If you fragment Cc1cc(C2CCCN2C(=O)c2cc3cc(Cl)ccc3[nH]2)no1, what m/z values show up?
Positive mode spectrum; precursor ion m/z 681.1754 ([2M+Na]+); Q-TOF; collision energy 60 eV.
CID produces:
BEGIN PEAKS
70.065,17 C4H8N+
175.085,9 C8H12N2NaO+
178.005,91 C9H5ClNO+
352.082,100 C17H16ClN3NaO2+
END PEAKS
Collision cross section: 253.9
